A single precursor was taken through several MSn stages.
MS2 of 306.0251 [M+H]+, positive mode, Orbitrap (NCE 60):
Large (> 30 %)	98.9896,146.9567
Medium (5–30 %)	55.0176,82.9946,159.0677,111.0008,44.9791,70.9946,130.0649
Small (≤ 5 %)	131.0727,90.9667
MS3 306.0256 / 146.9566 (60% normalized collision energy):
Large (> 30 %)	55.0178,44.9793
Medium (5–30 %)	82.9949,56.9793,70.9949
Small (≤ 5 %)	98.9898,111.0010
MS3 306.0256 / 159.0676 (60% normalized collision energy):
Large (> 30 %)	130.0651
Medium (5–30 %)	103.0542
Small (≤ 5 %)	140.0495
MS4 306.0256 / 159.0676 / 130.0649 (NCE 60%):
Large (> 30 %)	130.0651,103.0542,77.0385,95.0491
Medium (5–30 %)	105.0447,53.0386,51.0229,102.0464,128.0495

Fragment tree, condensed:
C14H12NO3S2+, minus C10H9NO gives C4H3O2S2+
C14H12NO3S2+, minus C4H3O2S2 gives C10H9NO+, minus CHO gives C9H8N+
1. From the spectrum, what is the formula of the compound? C14H11NO3S2
2. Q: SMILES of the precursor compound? Cc1cc(=O)n(S(=O)(=O)c2cccs2)c2ccccc12
